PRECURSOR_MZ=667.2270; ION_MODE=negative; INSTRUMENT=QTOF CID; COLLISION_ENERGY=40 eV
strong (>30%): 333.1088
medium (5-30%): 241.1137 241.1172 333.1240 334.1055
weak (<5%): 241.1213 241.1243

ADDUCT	[2M-H]-
NEUTRAL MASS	334.1163
FORMULA	C14H20F2N2O3S
